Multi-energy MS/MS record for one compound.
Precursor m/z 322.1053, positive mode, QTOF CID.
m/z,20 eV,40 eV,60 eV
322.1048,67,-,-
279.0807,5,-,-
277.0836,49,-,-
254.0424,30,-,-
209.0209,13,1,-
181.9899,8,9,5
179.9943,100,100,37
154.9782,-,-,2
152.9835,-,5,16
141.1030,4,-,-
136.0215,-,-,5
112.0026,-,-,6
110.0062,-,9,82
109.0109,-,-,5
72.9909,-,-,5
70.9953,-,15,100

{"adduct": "[M+H]+", "fragments": "277.0836 C14H17N2S2+, 254.0424 C10H12N3OS2+, 209.0209 C9H9N2S2+, 179.9943 C8H6NS2+", "formula": "C15H19N3OS2", "smiles": "C(C(N)=O)N(Cc1csc(-c2cccs2)n1)C1CCCC1"}
